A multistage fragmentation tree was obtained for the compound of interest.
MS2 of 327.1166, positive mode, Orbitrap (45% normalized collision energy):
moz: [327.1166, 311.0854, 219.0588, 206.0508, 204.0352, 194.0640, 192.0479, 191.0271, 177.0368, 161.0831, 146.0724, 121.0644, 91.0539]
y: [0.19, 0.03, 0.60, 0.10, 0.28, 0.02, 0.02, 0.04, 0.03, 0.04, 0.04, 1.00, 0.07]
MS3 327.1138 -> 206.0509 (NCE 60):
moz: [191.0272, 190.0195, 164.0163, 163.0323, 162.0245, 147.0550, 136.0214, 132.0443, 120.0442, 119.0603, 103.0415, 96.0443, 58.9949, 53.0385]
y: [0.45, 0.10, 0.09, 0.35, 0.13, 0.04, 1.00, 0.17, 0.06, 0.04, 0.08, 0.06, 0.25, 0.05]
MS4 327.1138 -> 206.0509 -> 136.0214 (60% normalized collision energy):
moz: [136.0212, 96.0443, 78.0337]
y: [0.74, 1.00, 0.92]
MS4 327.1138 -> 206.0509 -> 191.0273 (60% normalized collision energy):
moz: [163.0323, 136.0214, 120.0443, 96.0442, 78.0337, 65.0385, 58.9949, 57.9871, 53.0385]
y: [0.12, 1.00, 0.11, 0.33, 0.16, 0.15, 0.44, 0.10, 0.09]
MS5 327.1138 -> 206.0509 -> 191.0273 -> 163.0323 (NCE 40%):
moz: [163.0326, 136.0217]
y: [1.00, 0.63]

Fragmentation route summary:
C18H19N2O2S+ -(C8H9O)-> C10H10N2OS+ -(CH3)-> C9H7N2OS+ -(CO)-> C8H7N2S+
Adduct	[M+H]+
Formula	C18H18N2O2S
Smiles	COc1ccc(Nc2nc(Cc3cccc(OC)c3)cs2)cc1
